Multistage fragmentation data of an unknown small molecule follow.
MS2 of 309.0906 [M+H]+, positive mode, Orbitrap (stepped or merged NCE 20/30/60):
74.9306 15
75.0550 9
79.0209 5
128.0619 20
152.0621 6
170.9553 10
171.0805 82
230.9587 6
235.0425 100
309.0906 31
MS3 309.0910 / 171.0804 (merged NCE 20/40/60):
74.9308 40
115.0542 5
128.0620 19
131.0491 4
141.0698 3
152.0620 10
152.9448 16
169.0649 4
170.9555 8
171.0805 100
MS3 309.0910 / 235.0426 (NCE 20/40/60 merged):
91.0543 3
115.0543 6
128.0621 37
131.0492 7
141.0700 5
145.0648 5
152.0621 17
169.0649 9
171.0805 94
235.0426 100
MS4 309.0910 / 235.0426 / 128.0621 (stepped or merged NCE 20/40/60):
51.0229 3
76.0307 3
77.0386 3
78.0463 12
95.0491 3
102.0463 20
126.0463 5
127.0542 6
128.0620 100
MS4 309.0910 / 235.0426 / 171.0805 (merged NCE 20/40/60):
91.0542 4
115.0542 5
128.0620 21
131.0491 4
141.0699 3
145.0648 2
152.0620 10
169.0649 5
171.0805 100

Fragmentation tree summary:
C14H17N2O4S+, minus C2H6N2O3S gives C12H11O+
C14H17N2O4S+, minus C2H6N2O gives C12H11O3S+, minus C2H3O3S gives C10H8+
C14H17N2O4S+, minus C2H6N2O gives C12H11O3S+, minus O2S gives C12H11O+
Molecular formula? C14H16N2O4S
Can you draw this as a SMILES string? CN1C(=O)NC2c3ccccc3OC13CCCS(=O)(=O)C23
